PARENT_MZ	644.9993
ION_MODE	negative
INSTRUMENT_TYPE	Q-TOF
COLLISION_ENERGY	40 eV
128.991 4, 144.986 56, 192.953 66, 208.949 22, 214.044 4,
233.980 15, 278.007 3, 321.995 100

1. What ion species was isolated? [2M-H]-
2. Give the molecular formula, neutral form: C11H11ClFNO5S
3. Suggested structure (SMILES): O=C(O)C1COCCN1S(=O)(=O)c1ccc(F)c(Cl)c1
